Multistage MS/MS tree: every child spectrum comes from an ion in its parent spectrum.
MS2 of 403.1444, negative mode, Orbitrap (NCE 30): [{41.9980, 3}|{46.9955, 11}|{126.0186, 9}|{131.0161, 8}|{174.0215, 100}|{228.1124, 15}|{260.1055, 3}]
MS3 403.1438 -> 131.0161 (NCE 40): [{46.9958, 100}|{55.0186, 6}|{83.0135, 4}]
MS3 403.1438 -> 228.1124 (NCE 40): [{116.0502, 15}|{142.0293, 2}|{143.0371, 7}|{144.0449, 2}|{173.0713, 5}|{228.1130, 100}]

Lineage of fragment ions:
C19H23N4O4S- -(C6H9NO3S)-> C13H14N3O-
1. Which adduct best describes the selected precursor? [M-H]-
2. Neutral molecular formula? C19H24N4O4S
3. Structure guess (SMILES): CSCCC(NC(=O)N1CCN(C(=O)c2c[nH]c3ccccc23)CC1)C(=O)O
